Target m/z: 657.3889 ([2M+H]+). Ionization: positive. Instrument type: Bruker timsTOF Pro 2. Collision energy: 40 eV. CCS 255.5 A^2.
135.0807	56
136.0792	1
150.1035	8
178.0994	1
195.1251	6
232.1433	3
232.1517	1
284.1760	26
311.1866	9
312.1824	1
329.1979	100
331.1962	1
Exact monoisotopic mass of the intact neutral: 328.1899. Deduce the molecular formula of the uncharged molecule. C18H24N4O2. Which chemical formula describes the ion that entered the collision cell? C36H49N8O4+. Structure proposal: COc1cc(CNC2CCCN(c3ccn(C)n3)C2=O)ccc1C.
